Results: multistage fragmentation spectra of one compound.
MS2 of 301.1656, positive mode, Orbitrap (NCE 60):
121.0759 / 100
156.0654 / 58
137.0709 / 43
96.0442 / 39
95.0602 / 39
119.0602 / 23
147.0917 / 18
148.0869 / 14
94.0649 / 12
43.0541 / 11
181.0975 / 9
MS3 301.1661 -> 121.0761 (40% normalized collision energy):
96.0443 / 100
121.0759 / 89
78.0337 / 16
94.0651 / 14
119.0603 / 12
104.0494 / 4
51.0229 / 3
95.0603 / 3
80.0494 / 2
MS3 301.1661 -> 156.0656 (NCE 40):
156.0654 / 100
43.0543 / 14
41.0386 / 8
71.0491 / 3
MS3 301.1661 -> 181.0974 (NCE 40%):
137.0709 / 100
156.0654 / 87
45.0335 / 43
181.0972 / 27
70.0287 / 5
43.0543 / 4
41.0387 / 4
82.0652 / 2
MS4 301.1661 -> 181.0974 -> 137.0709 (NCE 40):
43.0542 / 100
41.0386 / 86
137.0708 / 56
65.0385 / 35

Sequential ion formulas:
C16H21N4O2+ -(C9H12N2O2)-> C7H9N2+
C16H21N4O2+ -(C7H8N2)-> C9H13N2O2+ -(C2H4O)-> C7H9N2O+
{"adduct": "[M+H]+", "formula": "C16H20N4O2", "smiles": "CC(C)c1cc(C(=O)N2CCN(c3ccccn3)CC2)no1"}
